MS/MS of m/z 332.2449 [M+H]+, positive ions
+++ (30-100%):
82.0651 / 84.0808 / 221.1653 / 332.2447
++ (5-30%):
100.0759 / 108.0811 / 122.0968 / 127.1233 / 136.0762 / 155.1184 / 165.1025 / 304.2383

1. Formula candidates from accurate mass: C18H29N5O (+1.2 ppm), C15H30FN5O2 (-2.2 ppm), C18H37NS2 (+2.7 ppm), C16H34N3O2P (-3.7 ppm), C15H33N5OS (-8.9 ppm); 9 CHNOPSFCl formulas within 10 ppm
2. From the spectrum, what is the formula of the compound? C18H29N5O
3. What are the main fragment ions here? 136.0762 C8H10NO+; 108.0811 C7H10N+; 100.0759 C5H10NO+; 84.0808 C5H10N+; 82.0651 C5H8N+
4. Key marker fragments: 84.0808 = tetrahydropyridinium (piperidine type)
5. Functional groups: amide; secondary amine; piperidine
6. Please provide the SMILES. Cc1c(C(=O)NCCC2CC3CCC2C3)nnn1C1CCNCC1
7. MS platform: Bruker timsTOF Pro 2
8. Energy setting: 20/40/60 eV combined
9. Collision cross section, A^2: 201.1
